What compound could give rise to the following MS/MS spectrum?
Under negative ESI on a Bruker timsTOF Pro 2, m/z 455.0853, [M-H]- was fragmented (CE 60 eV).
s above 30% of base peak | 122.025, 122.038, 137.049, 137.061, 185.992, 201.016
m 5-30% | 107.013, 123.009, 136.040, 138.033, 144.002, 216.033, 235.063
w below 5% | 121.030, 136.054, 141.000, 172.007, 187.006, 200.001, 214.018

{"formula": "C20H22ClFN2O5S", "smiles": "O=S(=O)(c1ccc(OC)c(OC)c1)N1CCC(C(=O)Nc2cc(Cl)ccc2F)CC1"}
